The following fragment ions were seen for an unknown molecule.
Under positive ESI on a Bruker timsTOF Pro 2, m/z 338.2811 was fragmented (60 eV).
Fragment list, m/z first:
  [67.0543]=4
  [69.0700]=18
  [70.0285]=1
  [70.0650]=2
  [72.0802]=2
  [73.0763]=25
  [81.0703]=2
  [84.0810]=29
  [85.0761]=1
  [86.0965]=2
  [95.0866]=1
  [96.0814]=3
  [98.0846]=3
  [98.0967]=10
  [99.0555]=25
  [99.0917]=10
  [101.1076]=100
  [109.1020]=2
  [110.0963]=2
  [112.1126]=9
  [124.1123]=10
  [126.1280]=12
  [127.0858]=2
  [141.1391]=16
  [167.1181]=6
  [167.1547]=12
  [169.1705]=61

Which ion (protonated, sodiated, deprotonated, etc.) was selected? [M+H]+. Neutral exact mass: 337.2729. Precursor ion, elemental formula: C19H36N3O2+. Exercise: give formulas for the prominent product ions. 169.1705 C10H21N2+; 101.1076 C5H13N2+; 99.0555 C4H7N2O+; 84.0810 C5H10N+; 73.0763 C3H9N2+. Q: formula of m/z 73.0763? C3H9N2+. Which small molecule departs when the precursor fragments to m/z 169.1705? C9H15NO2. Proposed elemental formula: C19H35N3O2. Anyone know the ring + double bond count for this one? 4. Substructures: tertiary amine; urea. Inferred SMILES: C1CCCC1N1CCCN(C(=O)NCCC2CCOC(C)C2)CC1.
